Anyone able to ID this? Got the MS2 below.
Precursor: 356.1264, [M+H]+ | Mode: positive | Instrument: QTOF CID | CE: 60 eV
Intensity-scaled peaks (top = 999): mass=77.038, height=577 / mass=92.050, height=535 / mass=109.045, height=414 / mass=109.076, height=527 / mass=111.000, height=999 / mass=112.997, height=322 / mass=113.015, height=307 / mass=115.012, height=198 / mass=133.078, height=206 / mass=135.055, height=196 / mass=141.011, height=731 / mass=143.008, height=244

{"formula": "C17H22ClNO5", "groups": "carboxylic acid, amide, benzene ring, aryl chloride", "smiles": "O=C(O)CCN(C(=O)CCOc1ccc(Cl)cc1)C1CCOCC1", "name": "3-[3-(4-chlorophenoxy)-N-(oxan-4-yl)propanamido]propanoic acid"}
